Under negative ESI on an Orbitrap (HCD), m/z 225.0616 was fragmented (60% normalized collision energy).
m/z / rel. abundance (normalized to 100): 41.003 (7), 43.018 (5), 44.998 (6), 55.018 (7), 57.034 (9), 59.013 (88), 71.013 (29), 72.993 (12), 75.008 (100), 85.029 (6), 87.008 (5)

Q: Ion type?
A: [M-H]-
Q: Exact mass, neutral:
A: 226.0689
Q: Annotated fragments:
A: 85.029 C4H5O2-, 75.008 C2H3O3-, 72.993 C2HO3-, 71.013 C3H3O2-, 59.013 C2H3O2-, 57.034 C3H5O-, 55.018 C3H3O-, 41.003 C2HO-
Q: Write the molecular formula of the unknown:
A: C7H14O8
Q: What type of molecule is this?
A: Organooxygen compounds / Carbohydrates and carbohydrate conjugates
Q: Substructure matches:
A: carboxylic acid, alcohol
Q: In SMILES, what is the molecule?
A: C(O)(C(=O)O)C(O)C(O)C(O)C(O)CO
Q: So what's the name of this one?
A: Glucoheptonic acid
